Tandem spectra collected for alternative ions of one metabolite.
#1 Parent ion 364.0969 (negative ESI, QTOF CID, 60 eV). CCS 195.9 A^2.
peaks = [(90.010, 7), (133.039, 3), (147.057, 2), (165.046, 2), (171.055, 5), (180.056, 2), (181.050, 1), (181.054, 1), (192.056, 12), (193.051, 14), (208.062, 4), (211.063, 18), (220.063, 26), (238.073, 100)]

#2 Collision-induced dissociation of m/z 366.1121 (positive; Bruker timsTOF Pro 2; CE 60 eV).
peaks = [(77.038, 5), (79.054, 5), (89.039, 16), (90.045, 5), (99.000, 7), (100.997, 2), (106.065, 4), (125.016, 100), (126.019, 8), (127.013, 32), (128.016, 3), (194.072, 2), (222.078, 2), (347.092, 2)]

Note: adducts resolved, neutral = 365.1042 from 364.0969 as [M-H]-, 365.1048 from 366.1121 as [M+H]+.
Anyone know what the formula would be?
C19H16ClN5O
Note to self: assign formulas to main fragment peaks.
from the [M-H]- precursor, 238.073 C12H8N5O-, 220.063 C12H6N5-, 208.062 C11H6N5-, 193.051 C11H5N4-, 192.056 C12H6N3-
Best-matching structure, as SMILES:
n1(Cc2cccc(Cl)c2)ncc2c(Nc3cccc(CO)c3)ncnc21
